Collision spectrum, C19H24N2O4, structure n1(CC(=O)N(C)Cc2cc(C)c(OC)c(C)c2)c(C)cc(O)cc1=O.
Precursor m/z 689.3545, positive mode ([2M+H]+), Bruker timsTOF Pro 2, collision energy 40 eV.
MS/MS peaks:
strong [over 30%]: 149.0965 [C10H13O+] / 166.0503 [C8H8NO3+]
medium [5 to 30%]: 180.1386 [C11H18NO+]
Ion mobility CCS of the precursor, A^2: 255.8
